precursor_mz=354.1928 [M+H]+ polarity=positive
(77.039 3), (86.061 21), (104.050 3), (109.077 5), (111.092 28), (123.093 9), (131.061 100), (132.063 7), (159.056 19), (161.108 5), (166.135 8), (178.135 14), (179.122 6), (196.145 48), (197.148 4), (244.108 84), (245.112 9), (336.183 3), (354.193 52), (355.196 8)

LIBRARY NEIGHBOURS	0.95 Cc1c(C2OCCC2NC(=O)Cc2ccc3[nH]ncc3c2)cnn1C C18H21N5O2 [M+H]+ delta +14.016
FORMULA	C19H23N5O2
FRAGMENTS	244.108 C13H14N3O2+; 196.145 C10H18N3O+; 131.061 C8H7N2+; 111.092 C6H11N2+; 86.061 C4H8NO+
RDBE	11
SMILES	Cc1nn(C)c(C)c1C1OCCC1NC(=O)Cc1ccc2[nH]ncc2c1
NAME	2-(1H-indazol-5-yl)-N-[(2R,3S)-2-(1,3,5-trimethyl-1H-pyrazol-4-yl)oxolan-3-yl]acetamide
INSTRUMENT	Bruker timsTOF Pro 2
COLLISION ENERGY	stepped 20/40/60 eV
CCS	183.6
